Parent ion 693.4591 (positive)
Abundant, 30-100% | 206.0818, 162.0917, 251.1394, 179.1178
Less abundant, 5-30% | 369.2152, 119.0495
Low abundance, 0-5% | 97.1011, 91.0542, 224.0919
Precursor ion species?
[2M+H]+
Determine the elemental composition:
C20H30N2O3
List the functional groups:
amide, benzene ring
Candidate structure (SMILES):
c1cc(CNC(=O)C(C)OC2CCCCCC2)cc(C(=O)N(C)C)c1
State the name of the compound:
3-{[2-(cycloheptyloxy)propanamido]methyl}-N,N-dimethylbenzamide
Instrument:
Bruker timsTOF Pro 2
Collision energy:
60 eV
CCS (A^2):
271.1
